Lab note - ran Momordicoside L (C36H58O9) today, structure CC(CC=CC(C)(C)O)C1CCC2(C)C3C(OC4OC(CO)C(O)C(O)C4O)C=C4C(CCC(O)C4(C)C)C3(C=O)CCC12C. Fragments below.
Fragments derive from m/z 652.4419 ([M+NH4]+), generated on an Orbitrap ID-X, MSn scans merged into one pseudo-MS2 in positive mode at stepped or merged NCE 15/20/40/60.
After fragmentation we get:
strong (>30%): 409.347 [C29H45O+] 419.331 [C30H43O+] 437.342 [C30H45O2+]
medium (5-30%): 81.070 [C6H9+] 95.085 [C7H11+] 109.101 [C8H13+] 119.085 [C9H11+] 391.336 [C29H43+]
